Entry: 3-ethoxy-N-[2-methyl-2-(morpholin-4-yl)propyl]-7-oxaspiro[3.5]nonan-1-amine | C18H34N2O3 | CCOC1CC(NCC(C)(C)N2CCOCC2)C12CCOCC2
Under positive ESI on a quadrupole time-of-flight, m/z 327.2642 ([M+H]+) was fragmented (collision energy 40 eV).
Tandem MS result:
77.0390 / 14 | 79.0545 / 15 | 91.0550 / 16 | 93.0707 / 38 | 95.0862 / 26 | 123.0815 / 26 | 141.0918 / 11 | 142.1236 / 100
CCS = 178.9
